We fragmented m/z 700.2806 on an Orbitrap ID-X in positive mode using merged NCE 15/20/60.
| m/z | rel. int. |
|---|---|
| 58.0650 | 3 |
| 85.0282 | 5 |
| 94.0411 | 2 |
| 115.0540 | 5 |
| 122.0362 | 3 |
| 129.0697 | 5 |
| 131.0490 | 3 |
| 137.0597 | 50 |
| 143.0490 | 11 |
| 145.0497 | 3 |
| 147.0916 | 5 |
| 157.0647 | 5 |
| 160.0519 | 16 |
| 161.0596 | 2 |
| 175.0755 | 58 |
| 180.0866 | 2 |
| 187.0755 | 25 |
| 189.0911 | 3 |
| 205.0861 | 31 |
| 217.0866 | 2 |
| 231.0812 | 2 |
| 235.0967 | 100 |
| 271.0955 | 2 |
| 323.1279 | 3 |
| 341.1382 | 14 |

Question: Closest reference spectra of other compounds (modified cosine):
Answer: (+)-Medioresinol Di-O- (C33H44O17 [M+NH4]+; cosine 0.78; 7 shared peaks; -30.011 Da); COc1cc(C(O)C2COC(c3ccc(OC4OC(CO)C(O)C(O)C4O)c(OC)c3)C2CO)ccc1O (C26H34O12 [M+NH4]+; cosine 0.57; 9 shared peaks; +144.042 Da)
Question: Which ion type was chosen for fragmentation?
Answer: [M+NH4]+
Question: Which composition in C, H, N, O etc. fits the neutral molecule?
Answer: C32H42O16
Question: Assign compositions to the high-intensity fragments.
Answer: 341.1382 C20H21O5+; 235.0967 C13H15O4+; 205.0861 C12H13O3+; 187.0755 C12H11O2+; 175.0755 C11H11O2+; 160.0519 C10H8O2+; 143.0490 C10H7O+; 137.0597 C8H9O2+
Question: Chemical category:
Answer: Lignans, neolignans and related compounds / Lignan glycosides
Question: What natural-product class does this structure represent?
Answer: Shikimates and Phenylpropanoids > Lignans > Furofuranoid lignans
Question: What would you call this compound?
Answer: Pinoresinol diglucoside
Question: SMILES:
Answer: COc1cc(C2OCC3C(c4ccc(OC5OC(CO)C(O)C(O)C5O)c(OC)c4)OCC23)ccc1OC1OC(CO)C(O)C(O)C1O
Question: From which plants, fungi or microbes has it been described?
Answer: Eucommia ulmoides, Sedum sarmentosum, Eleutherococcus senticosus
